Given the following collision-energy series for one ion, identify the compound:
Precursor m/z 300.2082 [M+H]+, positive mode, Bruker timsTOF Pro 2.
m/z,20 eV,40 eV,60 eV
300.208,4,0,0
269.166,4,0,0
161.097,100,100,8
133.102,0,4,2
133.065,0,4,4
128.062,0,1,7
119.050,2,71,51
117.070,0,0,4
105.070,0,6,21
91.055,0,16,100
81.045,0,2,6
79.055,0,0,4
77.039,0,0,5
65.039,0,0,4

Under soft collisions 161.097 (C11H13O+) leads; under hard collisions 91.055 (C7H7+) leads.
Q: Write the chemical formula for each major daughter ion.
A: 161.097 C11H13O+; 119.050 C8H7O+; 105.070 C8H9+; 91.055 C7H7+
Q: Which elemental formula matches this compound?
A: C18H25N3O
Q: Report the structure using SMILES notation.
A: CCn1nccc1CN(C)Cc1cccc2c1OC(C)(C)C2
